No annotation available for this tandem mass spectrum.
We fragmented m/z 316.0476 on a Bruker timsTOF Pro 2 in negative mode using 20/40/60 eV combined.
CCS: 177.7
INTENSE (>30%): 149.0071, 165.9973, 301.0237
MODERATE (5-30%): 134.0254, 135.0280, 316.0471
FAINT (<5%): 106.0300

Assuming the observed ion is [M-H]-, M is 316.0476 + 1.0073 = 317.0549 Da.
Taking C16H15NO2S2 from the 66 candidates at 10 ppm (+1.4 ppm error, RDBE 10).
What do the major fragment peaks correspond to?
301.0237 C15H11NO2S2-, loss of a methyl radical (CH3)
165.9973 C7H4NO2S-, loss of C9H10S
149.0071 C8H5OS-, loss of C8H9NOS
135.0280 C8H7S-, loss of C8H7NO2S
Fragmentation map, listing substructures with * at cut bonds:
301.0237 *S(=O)c1ccc(NC(=O)C2CSc3ccccc32)cc1
165.9973 *C(=O)Nc1ccc(S(*)=O)cc1
135.0280 *C1CSc2ccccc21
Final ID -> CS(=O)c1ccc(NC(=O)C2CSc3ccccc32)cc1 | C16H15NO2S2
